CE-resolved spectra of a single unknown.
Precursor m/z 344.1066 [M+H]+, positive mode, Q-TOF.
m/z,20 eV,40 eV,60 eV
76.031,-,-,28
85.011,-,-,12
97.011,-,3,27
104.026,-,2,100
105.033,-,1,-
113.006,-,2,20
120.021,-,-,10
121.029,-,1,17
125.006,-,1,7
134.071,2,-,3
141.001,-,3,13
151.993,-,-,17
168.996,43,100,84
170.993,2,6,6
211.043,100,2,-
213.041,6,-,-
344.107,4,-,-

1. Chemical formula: C17H17N3O3S
2. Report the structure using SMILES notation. CCCS(=O)(=O)c1ccccc1C(=O)Nc1nc2ccccc2[nH]1
